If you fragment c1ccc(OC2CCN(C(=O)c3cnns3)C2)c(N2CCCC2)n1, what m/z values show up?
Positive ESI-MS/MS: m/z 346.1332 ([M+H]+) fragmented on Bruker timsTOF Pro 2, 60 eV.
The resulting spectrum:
* 123.056 (1.000) "C6H7N2O+"
* 163.087 (0.477) "C9H11N2O+"
* 82.029 (0.371) "C4H4NO+"
* 165.103 (0.344) "C9H13N2O+"
* 78.034 (0.224) "C5H4N+"
* 135.056 (0.154) "C7H7N2O+"
* 112.022 (0.150)
* 84.974 (0.146)
* 70.065 (0.140) "C4H8N+"
* 68.050 (0.138) "C4H6N+"
* 111.056 (0.137)
* 94.029 (0.133) "C5H4NO+"
Collision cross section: 175.5
